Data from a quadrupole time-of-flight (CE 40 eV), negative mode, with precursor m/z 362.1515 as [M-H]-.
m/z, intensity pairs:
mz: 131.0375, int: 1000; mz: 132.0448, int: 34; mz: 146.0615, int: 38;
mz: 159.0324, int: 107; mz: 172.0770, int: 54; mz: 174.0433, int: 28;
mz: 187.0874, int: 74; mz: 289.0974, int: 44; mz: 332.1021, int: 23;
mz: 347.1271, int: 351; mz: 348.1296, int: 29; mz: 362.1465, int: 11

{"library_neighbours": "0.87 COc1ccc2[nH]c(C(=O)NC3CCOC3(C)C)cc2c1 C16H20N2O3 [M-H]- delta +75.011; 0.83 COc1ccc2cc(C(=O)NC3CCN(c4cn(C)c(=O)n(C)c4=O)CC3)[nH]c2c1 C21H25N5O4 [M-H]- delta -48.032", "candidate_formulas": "C21H21N3O3 (+1.3 ppm), C9H21F4N9S (+3.0 ppm), C19H18FN7 (-5.5 ppm), C11H22ClF4N7 (+7.3 ppm), C10H27ClFN7O2S (-8.7 ppm); 71 CHNOPSFCl formulas within 10 ppm", "formula": "C21H21N3O3", "smiles": "COc1ccc2cc(C(=O)NC(C)c3ccc4c(c3)CCC(=O)N4)[nH]c2c1", "name": "6-methoxy-N-[1-(2-oxo-1,2,3,4-tetrahydroquinolin-6-yl)ethyl]-1H-indole-2-carboxamide"}
